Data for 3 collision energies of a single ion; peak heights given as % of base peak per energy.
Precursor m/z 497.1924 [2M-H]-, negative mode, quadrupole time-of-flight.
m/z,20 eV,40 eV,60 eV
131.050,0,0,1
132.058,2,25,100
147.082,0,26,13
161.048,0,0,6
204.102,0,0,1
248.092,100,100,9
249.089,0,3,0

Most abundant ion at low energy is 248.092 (C13H14NO4-); at high energy it is 132.058 (C9H8O-).
{"fragments": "248.092 C13H14NO4-; 147.082 C10H11O-; 132.058 C9H8O-", "formula": "C13H15NO4", "smiles": "CN1C(=O)CC(C(=O)O)C1c1ccc(OC)cc1"}
